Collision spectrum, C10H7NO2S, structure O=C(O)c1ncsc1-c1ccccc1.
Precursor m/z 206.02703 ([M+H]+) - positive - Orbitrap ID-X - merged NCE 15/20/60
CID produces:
# Large (over 30%)
89.03850,206.02685 [C10H8NO2S+]
# Medium (5 to 30%)
116.04949,133.01066,151.02121,188.01637 [C10H6NOS+]
# Small (up to 5%)
44.97938,127.04161,160.02151 [C9H6NS+]
